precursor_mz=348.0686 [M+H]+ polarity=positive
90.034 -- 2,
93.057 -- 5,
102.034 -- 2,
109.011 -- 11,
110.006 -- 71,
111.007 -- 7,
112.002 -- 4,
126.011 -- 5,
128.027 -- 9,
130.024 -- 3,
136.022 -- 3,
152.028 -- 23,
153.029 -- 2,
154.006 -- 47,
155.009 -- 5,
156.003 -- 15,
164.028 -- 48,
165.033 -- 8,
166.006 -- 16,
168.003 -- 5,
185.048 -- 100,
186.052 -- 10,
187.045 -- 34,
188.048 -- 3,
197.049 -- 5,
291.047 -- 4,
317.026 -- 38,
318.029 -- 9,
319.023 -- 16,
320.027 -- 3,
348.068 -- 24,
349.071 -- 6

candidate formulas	C15H14ClN5OS (+1.6 ppm), C15H16F3NOS2 (-3.5 ppm), C10H14ClF4N5S (+5.4 ppm), C12H24Cl2NO2PS (-8.4 ppm); 101 CHNOPSFCl formulas within 10 ppm
formula	C15H14ClN5OS
smiles	CNC(=O)c1ccc(NCc2nc(-c3cccs3)n[nH]2)cc1Cl
instrument	Bruker timsTOF Pro 2
collision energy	stepped 20/40/60 eV
ccs	185.5
